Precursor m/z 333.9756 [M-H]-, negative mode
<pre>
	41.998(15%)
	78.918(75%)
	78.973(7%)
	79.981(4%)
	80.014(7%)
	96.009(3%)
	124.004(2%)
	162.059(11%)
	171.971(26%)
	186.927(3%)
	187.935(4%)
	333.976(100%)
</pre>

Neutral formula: C11H14BrNO4S
Loss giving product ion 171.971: C6H11Br
Key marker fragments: 78.918 = bromide; 41.998 = cyanate
What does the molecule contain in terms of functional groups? amide; sulfonamide; furan; aryl bromide
SMILES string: N(C(=O)c1coc(Br)c1)S(=O)(=O)C1CCCCC1
Which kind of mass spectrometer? Orbitrap ID-X, MSn scans merged into one pseudo-MS2
Collision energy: stepped or merged NCE 20/40/45/60
